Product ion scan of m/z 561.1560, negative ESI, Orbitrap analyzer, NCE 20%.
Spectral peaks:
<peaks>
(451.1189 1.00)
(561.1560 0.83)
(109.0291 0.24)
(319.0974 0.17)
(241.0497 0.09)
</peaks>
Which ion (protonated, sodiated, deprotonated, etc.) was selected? [M-H]-. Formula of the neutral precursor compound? C34H26O8. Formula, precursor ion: C34H25O8-. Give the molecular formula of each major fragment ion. 451.1189 C28H19O6-; 319.0974 C20H15O4-; 241.0497 C14H9O4-; 109.0291 C6H5O2-. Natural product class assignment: Shikimates and Phenylpropanoids / Isoflavonoids. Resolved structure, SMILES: CC1=CC2c3c(O)cc(-c4cc5ccc(O)cc5o4)cc3OC3(c4ccc(O)cc4O)Oc4cc(O)ccc4C(C1)C23. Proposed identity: Albanol A. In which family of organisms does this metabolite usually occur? Moraceae.
